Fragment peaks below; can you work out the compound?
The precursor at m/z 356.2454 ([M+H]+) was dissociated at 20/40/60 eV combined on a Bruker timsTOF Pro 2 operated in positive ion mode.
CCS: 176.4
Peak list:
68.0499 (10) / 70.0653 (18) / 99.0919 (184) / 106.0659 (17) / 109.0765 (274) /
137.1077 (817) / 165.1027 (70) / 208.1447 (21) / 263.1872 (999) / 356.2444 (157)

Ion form [M+H]+; neutral M computed as 356.2454 - 1.0073 = 355.2381.
Q: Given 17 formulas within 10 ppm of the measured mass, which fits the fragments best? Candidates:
C17H30FN5O2 -0.6 ppm, 99%
C18H34N3O2P -2.1 ppm, 59%
C20H29N5O +2.6 ppm, 99%
C19H34ClN3O -2.6 ppm, 58%
C17H33N5OS -6.9 ppm, 99%
Candidate C20H29N5O preferred (+2.6 ppm, RDBE 9); candidates such as C17H30FN5O2 achieve the same coverage only with more heteroatom kinds.
Diagnostic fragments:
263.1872 C14H23N4O+, loss of C6H7N
165.1027 C9H13N2O+, loss of C11H17N3
137.1077 C8H13N2+, loss of C12H17N3O
109.0765 C6H9N2+, loss of C14H21N3O
99.0919 C5H11N2+, loss of C15H19N3O
The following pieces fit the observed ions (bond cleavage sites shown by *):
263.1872 *CN1CCN(C(=O)Cc2c(C)nn(CC)c2C)CC1
165.1027 *C(=O)Cc1c(C)nn(CC)c1C
137.1077 *Cc1c(C)nn(CC)c1C
99.0919 *CN1CCN(*)CC1
The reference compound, O=C(Cc1c(C)nn(CC)c1C)N1CCN(CCc2ccncc2)CC1, has the formula C20H29N5O.
